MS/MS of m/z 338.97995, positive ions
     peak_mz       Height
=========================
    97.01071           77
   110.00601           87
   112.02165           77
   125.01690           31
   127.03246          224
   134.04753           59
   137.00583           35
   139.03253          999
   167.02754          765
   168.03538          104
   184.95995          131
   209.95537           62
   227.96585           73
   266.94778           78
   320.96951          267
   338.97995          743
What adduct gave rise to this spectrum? [M+H]+. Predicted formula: C13H11BrN2O2S. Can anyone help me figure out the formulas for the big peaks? 320.96951 C13H10BrN2OS+; 167.02754 C7H7N2OS+; 139.03253 C6H7N2S+. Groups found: amide, benzene ring, thiophene, aryl bromide. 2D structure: O=C(COc1cccc(Br)c1)NN=Cc1cccs1. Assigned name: 2-(3-bromophenoxy)-N'-(2-thienylmethylene)acetohydrazide. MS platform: Orbitrap ID-X. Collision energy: NCE 20%.
